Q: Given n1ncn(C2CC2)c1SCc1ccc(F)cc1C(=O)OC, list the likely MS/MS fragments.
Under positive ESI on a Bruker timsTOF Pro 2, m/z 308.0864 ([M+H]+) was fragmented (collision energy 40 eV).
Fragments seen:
Low abundance (0-5%): [83.029, 166.996]
Abundant (30-100%): [109.046, 137.041, 167.051]
CCS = 164.8
